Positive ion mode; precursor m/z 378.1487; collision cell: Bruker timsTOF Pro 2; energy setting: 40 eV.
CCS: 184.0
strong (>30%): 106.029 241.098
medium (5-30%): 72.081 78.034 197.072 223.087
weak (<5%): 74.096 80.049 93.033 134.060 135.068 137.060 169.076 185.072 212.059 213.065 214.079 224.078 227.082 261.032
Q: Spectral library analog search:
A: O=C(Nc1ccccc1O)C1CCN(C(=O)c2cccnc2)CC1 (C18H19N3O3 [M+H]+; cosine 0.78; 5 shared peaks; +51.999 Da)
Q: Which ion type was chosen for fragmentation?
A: [M+H]+
Q: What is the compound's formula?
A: C18H23N3O4S
Q: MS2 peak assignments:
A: 241.098 C14H13N2O2+, 106.029 C6H4NO+, 78.034 C5H4N+
Q: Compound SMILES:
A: c1cc(NC(=O)c2cccnc2)cc(S(=O)(=O)N(CC)CC)c1OCC
Q: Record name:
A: N-[3-(diethylsulfamoyl)-4-ethoxyphenyl]pyridine-3-carboxamide
